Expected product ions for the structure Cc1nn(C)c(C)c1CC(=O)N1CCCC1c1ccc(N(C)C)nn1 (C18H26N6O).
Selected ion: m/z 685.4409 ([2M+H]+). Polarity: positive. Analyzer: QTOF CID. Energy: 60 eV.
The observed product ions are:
[176.1183,999]
[177.1134,82]
[193.1455,115]
[343.2248,128]
